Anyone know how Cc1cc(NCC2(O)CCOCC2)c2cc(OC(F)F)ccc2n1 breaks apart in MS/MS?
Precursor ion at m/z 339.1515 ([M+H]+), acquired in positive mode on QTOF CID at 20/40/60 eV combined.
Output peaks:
97.0649[7.4]
157.0766[2.6]
158.0604[3.0]
158.0845[10.7]
170.0842[2.5]
175.0871[3.7]
187.0869[2.8]
193.1454[13.8]
209.0657[7.3]
225.0850[12.9]
237.0842[13.9]
275.0994[2.6]
291.1311[12.4]
293.1101[11.1]
321.1414[24.3]
339.1521[100.0]
CCS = 179.2
